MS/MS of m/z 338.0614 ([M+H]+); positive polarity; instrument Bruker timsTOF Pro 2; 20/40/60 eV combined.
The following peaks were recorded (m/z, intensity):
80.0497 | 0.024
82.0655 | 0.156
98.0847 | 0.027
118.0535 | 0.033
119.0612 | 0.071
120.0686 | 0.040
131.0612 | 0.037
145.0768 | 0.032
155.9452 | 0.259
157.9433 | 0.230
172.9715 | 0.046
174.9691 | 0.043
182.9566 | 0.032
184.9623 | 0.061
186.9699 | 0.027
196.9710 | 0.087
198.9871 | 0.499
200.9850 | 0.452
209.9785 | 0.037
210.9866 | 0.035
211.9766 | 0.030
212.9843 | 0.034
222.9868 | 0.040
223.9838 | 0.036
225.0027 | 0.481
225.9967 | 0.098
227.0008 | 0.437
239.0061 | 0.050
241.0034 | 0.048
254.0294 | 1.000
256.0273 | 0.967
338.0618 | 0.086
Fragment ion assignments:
254.0294 C10H13BrN3+, 225.9967 C8H9BrN3+, 225.0027 C9H10BrN2+, 198.9871 C7H8BrN2+, 196.9710 C7H6BrN2+, 155.9452 C5H3BrN+, 119.0612 C7H7N2+, 82.0655 C5H8N+
Formula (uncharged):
C13H16BrN5O
Determine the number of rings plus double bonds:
8
Molecular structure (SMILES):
Cc1noc(CN2CCN(c3ccc(Br)cn3)CC2)n1
